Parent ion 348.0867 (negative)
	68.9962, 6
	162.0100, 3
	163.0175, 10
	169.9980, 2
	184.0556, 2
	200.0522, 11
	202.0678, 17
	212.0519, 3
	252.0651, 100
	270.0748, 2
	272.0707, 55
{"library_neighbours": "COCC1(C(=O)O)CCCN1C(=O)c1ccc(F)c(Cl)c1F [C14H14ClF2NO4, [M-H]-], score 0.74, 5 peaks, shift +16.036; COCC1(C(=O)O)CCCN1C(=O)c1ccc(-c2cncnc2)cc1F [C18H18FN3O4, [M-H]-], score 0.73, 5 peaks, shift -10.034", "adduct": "[M-H]-", "neutral_mass": "349.0937", "candidate_formulas": "C15H15F4NO4 (+0.7 ppm), C13H17F6NOS (+1.4 ppm), C14H21Cl2N3O3 (-5.8 ppm), C11H24ClNO7S (-6.4 ppm), C10H22Cl2FN5OS (+9.6 ppm); 92 CHNOPSFCl formulas within 10 ppm", "formula": "C15H15F4NO4", "name": "1-[4-fluoro-2-(trifluoromethyl)benzoyl]-2-(methoxymethyl)pyrrolidine-2-carboxylic acid", "smiles": "N1(C(=O)c2ccc(F)cc2C(F)(F)F)CCCC1(COC)C(=O)O", "instrument": "Bruker timsTOF Pro 2", "collision_energy": "40 eV", "ccs": "166.8"}
